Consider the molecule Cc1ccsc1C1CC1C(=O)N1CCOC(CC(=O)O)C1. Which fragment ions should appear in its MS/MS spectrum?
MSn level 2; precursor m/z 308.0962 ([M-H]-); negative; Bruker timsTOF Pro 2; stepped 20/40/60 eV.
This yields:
+++ [30-100%]: m/z 181.033
++ [5-30%]: m/z 137.043,308.096
+ [0-5%]: m/z 122.020,224.075
Ion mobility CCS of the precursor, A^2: 176.2
